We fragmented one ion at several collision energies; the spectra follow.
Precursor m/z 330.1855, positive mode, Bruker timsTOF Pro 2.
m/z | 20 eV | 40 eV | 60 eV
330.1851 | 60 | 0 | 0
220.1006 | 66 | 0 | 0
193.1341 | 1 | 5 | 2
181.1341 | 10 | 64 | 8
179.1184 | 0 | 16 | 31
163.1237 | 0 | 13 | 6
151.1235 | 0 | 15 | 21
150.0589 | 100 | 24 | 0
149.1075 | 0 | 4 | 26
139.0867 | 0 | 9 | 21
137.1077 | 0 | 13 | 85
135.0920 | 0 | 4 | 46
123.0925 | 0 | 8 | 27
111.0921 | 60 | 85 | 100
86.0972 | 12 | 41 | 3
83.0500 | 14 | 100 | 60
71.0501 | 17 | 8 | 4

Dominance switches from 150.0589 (C5H12NO2S+) to 111.0921 (C6H11N2+) across the collision energy range.
1. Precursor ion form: [M+H]+
2. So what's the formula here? C15H27N3O3S
3. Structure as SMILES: Cc1nn(C)c(C)c1C1OCCC1CNS(=O)(=O)CC(C)C
